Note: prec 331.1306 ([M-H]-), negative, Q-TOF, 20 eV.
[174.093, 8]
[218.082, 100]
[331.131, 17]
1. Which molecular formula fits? C17H20N2O5
2. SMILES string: O=C(O)C1COCCN1C(=O)c1ccc(CN2CCCC2=O)cc1
